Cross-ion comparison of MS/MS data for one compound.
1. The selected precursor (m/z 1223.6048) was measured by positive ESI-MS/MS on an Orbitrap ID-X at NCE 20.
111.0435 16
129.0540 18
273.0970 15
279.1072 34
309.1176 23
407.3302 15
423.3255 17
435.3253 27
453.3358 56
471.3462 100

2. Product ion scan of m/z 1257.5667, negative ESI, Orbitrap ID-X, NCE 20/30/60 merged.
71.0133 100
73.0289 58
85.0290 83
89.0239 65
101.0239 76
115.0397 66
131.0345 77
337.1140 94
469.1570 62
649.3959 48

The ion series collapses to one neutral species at 1222.5975 from 1223.6048 as [M+H]+, 1222.5973 from 1257.5667 as [M+Cl]-.
Formula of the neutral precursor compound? C58H94O27
Fragment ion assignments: from the [M+Cl]- precursor, 337.1140 C13H21O10-, 131.0345 C5H7O4-, 101.0239 C4H5O3-, 85.0290 C4H5O2-, 71.0133 C3H3O2-
Based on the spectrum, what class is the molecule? Lipids and lipid-like molecules > Prenol lipids
Which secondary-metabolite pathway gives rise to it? Terpenoids > Triterpenoids
Which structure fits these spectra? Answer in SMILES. C1(C)(CO)C(OC2OC(CO)C(O)C(O)C2O)C(O)CC2(C)C1CCC1(C)C2CC=C2C3CC(C)(C)CCC3(C(=O)OC3OC(CO)C(O)C(O)C3OC3OC(C)C(OC4OCC(O)C(O)C4O)C(OC4OCC(O)(CO)C4O)C3O)CCC21C
Give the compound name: Polygalasaponin V
